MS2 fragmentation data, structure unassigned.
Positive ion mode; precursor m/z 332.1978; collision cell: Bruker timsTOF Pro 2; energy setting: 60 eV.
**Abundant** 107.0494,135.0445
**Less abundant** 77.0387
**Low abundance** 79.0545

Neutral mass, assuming [M+H]+: 332.1978 - 1.0073 = 331.1905 Da.
23 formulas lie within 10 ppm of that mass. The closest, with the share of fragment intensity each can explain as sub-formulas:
C11H25N9OS +0.7 ppm, 100%
C18H25N3O3 +2.8 ppm, 100%
C13H26ClN7O +5.4 ppm, 100%
Parsimony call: C18H25N3O3 (+2.8 ppm, RDBE 8) beats C11H25N9OS, which covers the fragments equally but needs more heteroatom kinds.
Peak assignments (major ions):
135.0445 C8H7O2+, loss of C10H19N3O
107.0494 C7H7O+, loss of C11H19N3O2
79.0545 C6H7+, loss of C12H19N3O3
77.0387 C6H5+, loss of C12H21N3O3; phenyl
What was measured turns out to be CC(C)(C)OC(=O)c1ccc(CNc2nnc(C(C)(C)C)o2)cc1, i.e. C18H25N3O3.
